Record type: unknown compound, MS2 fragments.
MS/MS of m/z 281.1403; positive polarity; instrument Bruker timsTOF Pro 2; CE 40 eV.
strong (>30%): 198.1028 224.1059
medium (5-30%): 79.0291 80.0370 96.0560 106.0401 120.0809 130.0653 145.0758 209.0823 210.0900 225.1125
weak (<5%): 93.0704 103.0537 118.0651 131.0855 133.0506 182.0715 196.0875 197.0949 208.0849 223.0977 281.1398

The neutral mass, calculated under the [M+H]+ assumption, is 281.1403 - 1.0073 = 280.1330 Da.
Accurate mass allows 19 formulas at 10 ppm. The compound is C16H16N4O (+2.2 ppm, 11 rings plus double bonds).
My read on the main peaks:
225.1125 C13H13N4+, loss of C3H4O
223.0977 C13H11N4+, loss of C3H6O
209.0823 C12H9N4+, loss of C4H8O
196.0875 C12H10N3+, loss of C4H7NO
Substructures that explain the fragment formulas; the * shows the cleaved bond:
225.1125 *Nc1c(-c2ccc(C)cc2)nc2ncccn12
223.0977 *Nc1c(-c2ccc(C)cc2)nc2ncccn12
209.0823 *Nc1c(-c2ccc(*)cc2)nc2ncccn12
196.0875 *c1ccc(-c2nc3ncccn3c2*)cc1
These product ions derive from CCC(=O)Nc1c(-c2ccc(C)cc2)nc2ncccn12, molecular formula C16H16N4O.
